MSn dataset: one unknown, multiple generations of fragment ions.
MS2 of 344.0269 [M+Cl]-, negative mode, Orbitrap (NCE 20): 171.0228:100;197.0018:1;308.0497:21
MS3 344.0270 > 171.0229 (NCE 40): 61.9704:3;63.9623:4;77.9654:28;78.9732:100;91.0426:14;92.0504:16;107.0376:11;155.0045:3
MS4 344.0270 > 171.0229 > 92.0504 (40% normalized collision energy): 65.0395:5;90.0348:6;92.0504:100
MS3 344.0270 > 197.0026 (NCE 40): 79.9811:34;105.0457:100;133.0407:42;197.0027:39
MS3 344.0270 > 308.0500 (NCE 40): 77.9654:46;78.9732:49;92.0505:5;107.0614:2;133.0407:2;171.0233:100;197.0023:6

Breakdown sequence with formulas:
C13H12ClFN3O3S- -(C6H7ClFN)-> C7H5N2O3S-
C13H12ClFN3O3S- -(ClH)-> C13H11FN3O3S-
1. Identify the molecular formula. C13H12FN3O3S
2. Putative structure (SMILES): NS(=O)(=O)c1ccc(NC(=O)Nc2ccc(F)cc2)cc1
